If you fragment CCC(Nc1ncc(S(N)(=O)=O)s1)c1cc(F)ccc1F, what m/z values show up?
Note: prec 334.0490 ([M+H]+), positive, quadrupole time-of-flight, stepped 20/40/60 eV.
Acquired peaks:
peaks <- data.frame(moz = c(100.009, 101.019, 107.029, 127.036, 155.067, 179.990, 181.986, 334.049),
  height = c(4, 4, 2, 100, 15, 34, 3, 11))
